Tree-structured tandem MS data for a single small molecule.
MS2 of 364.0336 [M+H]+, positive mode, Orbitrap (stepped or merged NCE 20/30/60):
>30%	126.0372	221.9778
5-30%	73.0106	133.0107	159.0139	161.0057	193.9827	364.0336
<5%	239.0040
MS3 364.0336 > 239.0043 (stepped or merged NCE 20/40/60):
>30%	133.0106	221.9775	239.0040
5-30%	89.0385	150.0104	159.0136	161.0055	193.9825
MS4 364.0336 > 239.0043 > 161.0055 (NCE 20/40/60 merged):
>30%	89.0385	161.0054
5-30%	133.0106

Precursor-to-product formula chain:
C16H15ClN3OS2+ -(C6H7NS)-> C10H8ClN2OS+
Formula: C16H14ClN3OS2. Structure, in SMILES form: Cc1csc(CCNC(=O)c2sc(Cl)nc2-c2ccccc2)n1.
